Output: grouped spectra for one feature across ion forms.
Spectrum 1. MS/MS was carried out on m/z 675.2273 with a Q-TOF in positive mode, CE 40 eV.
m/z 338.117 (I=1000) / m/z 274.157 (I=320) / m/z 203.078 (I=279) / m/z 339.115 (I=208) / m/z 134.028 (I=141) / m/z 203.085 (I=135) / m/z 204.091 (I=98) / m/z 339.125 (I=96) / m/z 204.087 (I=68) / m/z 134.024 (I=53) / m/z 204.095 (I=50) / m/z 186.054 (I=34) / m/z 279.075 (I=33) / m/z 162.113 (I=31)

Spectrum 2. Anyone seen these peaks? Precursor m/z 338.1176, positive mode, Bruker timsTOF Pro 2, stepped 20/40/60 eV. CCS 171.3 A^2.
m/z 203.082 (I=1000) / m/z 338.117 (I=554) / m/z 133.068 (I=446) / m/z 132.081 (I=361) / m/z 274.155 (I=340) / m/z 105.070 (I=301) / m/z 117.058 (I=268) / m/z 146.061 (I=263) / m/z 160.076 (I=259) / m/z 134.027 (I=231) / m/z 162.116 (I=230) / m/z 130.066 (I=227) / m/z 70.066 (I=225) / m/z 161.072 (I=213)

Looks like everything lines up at 337.1100 from 675.2273 as [2M+H]+, 337.1103 from 338.1176 as [M+H]+ neutral.
- Neutral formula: C15H19N3O4S
- Top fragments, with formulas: from the [2M+H]+ precursor, 338.117 C15H20N3O4S+, 134.028 C4H8NO2S+
- Proposed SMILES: O=C1CC(c2ccc(NS(=O)(=O)N3CCCC3)cc2)CC(=O)N1
